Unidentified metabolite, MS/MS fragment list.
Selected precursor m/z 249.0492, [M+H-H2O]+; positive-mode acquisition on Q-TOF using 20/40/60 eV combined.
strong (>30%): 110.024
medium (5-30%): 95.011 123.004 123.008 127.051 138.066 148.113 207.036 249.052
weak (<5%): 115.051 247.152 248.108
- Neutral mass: 266.0514
- Which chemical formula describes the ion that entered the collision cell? C9H8F3N2O3+
- Loss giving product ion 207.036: C2H2O
- Which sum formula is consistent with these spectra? C9H9F3N2O4
- Unsaturation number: 5
- Top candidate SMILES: Cc1cc(C(=O)NC(CC(=O)O)C(F)(F)F)no1
- Proposed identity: 4,4,4-trifluoro-3-[(5-methyl-1,2-oxazol-3-yl)formamido]butanoic acid
